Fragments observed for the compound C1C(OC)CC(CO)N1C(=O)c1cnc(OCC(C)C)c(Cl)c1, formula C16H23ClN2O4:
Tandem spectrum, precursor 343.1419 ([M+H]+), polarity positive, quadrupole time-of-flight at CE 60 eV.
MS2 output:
30-100%	72.984,127.990 [C5H3ClNO+],155.985 [C6H3ClNO2+]
5-30%	99.995 [C4H3ClN+]
